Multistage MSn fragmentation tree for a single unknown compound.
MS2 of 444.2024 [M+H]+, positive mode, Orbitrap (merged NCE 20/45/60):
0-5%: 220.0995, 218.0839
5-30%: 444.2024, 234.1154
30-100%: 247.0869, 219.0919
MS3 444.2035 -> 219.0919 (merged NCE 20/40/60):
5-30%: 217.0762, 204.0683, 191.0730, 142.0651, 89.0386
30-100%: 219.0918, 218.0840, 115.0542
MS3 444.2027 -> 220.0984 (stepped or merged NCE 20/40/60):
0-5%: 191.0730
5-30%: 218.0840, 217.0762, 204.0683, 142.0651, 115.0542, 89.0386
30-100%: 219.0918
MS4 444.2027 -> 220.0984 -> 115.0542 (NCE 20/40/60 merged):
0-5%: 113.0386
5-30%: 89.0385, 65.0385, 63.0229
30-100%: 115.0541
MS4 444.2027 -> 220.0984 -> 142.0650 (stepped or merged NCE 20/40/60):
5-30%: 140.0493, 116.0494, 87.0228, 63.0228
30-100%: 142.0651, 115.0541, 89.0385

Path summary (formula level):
C25H26N5O3+ -(C10H15N3O3)-> C15H11N2+
{"formula": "C25H25N5O3", "smiles": "Cc1ccc2nc(-c3cccnc3)cc(C(=O)N3CCCC3CC3(C)NC(=O)NC3=O)c2c1"}
